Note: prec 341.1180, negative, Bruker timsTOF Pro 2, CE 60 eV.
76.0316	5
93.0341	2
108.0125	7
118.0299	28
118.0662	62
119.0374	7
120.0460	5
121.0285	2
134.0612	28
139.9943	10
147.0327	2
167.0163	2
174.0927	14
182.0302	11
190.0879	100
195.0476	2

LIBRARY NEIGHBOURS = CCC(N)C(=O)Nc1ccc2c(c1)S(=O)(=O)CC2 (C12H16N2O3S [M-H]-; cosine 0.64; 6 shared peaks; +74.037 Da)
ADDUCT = [M-H]-
FORMULA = C15H22N2O5S
SMILES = CC(NC(=O)C(C)(C)C(=O)O)c1ccc(S(=O)(=O)N(C)C)cc1
